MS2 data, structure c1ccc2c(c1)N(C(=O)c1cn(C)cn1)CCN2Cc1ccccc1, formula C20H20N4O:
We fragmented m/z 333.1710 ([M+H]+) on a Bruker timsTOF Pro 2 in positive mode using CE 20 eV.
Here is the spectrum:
INTENSE, >30%	109.040 [C5H5N2O+],242.117 [C13H14N4O+],333.172 [C20H21N4O+]
MODERATE, 5-30%	133.076 [C8H9N2+]
FAINT, <5%	223.124 [C15H15N2+],224.131 [C15H16N2+],227.093 [C12H11N4O+],241.109 [C13H13N4O+]
CCS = 179.4
